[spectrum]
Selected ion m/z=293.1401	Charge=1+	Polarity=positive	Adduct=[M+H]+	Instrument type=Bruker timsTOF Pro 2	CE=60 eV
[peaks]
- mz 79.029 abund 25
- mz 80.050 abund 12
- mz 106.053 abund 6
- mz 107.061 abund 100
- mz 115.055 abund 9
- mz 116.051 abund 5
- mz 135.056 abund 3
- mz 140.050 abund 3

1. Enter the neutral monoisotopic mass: 292.1324
2. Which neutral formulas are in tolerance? C9H18ClFN8 (+0.4 ppm), C17H16N4O (+1.4 ppm), C16H21ClN2O (-4.9 ppm), C12H16F4N4 (+5.9 ppm), C14H22F2O2S (+6.7 ppm); 23 CHNOPSFCl formulas within 10 ppm
3. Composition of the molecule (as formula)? C17H16N4O
4. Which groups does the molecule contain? amide, nitrile, benzene ring
5. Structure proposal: N#Cc1cccc(C2(NC(=O)CCc3cnccn3)CC2)c1
